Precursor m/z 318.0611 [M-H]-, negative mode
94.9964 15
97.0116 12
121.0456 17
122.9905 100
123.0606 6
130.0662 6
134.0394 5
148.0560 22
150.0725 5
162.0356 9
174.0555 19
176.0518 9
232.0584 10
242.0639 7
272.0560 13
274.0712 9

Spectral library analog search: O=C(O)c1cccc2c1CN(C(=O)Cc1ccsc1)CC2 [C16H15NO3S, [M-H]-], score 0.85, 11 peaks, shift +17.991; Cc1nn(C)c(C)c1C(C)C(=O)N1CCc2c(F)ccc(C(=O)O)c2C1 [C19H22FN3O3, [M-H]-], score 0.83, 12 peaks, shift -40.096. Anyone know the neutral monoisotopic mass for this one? 319.0678. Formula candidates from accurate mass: C8H16ClF2N5O2S (+0.8 ppm), C16H14FNO3S (+1.7 ppm), C19H13NO2S (+5.3 ppm); 68 CHNOPSFCl formulas within 10 ppm. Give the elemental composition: C16H14FNO3S. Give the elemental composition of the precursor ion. C16H13FNO3S-. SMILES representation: C1Cc2c(F)ccc(C(=O)O)c2CN1C(=O)Cc1ccsc1. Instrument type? Bruker timsTOF Pro 2. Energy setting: 40 eV. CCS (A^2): 169.8.
